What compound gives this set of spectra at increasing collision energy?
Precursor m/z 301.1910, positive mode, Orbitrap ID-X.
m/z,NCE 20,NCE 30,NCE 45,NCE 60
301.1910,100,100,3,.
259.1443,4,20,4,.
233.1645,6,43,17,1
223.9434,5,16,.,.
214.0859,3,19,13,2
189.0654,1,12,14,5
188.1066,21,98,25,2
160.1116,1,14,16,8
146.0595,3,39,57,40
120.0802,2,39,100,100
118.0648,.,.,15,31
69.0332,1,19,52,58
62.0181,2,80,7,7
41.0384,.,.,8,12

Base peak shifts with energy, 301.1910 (C18H25N2O2+) first, then 120.0802 (C8H10N+) at the top of the ramp.
Adduct: [M+H]+
Fragments: 259.1443 C15H19N2O2+; 233.1645 C14H21N2O+; 214.0859 C13H12NO2+; 189.0654 C10H9N2O2+; 188.1066 C12H14NO+; 160.1116 C11H14N+; 146.0595 C9H8NO+; 120.0802 C8H10N+
Formula: C18H24N2O2
Smiles: CC(C)CCNC(=O)c1cccc2c1CCN2C(=O)C1CC1
Name: 1-CYCLOPROPANECARBONYL-N-(3-METHYLBUTYL)-2,3-DIHYDRO-1H-INDOLE-4-CARBOXAMIDE
